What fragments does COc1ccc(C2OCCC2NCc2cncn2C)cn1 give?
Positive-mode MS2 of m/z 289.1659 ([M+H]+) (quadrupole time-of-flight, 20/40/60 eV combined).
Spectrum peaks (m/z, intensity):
(83.061 794) (C4H7N2+)
(95.061 118) (C5H7N2+)
(122.060 146) (C7H8NO+)
(204.114 37)
(289.166 1000) (C15H21N4O2+)
Collision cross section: 162.2
